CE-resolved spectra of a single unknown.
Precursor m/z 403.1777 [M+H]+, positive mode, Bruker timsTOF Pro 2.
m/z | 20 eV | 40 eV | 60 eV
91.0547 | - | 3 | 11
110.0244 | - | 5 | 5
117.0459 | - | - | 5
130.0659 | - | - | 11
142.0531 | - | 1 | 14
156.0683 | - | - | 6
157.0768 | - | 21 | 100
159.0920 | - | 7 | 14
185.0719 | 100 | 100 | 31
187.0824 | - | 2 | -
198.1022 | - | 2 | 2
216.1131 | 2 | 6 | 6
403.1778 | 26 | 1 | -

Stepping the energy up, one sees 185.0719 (C11H9N2O+) lose its lead to 157.0768 (C10H9N2+).
Give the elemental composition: C23H22N4O3
Annotated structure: Cc1nc2ccc(C(=O)N(C)C3CC(=O)N(Cc4ccccc4)C3=O)cc2nc1C
Compound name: N-(1-benzyl-2,5-dioxopyrrolidin-3-yl)-N,2,3-trimethylquinoxaline-6-carboxamide
